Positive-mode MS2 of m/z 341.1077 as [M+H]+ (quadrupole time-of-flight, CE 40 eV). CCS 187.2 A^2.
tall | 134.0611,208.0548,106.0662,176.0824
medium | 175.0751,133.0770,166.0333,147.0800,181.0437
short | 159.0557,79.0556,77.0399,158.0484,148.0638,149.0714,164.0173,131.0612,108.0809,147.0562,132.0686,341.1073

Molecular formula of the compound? C17H16N4O2S. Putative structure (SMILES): COc1cccc(-c2nsc(NC(=O)c3ccc(C)nc3C)n2)c1. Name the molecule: N-[3-(3-methoxyphenyl)-1,2,4-thiadiazol-5-yl]-2,6-dimethylpyridine-3-carboxamide.
